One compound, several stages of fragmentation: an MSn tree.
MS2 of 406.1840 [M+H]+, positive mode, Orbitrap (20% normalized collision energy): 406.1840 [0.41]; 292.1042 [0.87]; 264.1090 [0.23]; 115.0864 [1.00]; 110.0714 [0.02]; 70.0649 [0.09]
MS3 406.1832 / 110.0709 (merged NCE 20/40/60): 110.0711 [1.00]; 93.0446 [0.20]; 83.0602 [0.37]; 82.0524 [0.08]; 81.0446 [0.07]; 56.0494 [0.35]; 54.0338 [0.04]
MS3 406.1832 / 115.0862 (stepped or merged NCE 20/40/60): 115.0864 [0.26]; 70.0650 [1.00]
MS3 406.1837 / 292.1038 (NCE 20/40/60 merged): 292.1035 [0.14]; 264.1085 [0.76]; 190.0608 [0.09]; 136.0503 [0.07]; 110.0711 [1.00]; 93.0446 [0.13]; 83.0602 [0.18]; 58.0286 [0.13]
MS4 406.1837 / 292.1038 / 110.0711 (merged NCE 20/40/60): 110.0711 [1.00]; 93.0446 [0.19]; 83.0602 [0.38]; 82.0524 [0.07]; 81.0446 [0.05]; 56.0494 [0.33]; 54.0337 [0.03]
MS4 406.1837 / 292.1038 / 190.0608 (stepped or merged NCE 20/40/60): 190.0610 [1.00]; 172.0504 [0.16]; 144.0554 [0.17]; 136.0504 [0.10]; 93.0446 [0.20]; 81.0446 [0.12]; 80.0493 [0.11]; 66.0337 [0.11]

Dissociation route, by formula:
C17H24N7O5+, minus C12H16N4O5 gives C5H8N3+
C17H24N7O5+, minus C12H13N5O4 gives C5H11N2O+
C17H24N7O5+, minus C5H10N2O gives C12H14N5O4+, minus C7H6N2O4 gives C5H8N3+
C17H24N7O5+, minus C5H10N2O gives C12H14N5O4+, minus C3H6N2O2 gives C9H8N3O2+
- What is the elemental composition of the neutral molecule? C17H23N7O5
- Top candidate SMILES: CN1C(=O)CC(C(=O)NC(Cc2cnc[nH]2)C(=O)N2CCCC2C(N)=O)NC1=O
- Structure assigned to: Taltirelin
